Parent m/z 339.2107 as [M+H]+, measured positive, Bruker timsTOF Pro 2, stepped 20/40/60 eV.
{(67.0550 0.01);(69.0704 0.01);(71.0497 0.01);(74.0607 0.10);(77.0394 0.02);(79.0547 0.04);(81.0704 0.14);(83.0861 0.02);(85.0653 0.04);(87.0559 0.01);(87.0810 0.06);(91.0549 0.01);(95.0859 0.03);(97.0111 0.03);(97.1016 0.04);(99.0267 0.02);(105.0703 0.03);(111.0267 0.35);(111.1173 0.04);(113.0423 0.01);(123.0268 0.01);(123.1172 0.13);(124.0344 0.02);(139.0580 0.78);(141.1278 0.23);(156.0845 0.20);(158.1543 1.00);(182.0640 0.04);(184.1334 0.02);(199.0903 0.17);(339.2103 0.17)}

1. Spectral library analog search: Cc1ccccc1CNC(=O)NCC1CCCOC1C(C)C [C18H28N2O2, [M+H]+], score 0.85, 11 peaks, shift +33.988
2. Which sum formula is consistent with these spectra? C18H30N2O2S
3. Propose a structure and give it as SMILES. Cc1ccc(CC(C)NC(=O)NC2CCOC(C(C)(C)C)C2)s1
